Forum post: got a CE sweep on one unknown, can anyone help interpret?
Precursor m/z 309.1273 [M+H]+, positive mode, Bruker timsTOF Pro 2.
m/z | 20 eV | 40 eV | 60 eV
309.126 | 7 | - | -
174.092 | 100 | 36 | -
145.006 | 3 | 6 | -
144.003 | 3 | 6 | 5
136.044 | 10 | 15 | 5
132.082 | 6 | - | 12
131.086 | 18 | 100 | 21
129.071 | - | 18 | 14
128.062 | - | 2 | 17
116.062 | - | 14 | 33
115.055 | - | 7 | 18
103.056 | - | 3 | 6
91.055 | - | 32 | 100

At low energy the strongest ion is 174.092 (C11H12NO+), but at high energy 91.055 (C7H7+) outgrows it.
- Molecular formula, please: C15H20N2O3S
- Identify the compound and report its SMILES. CC1c2ccccc2CCN1C(=O)N1CCS(=O)(=O)CC1
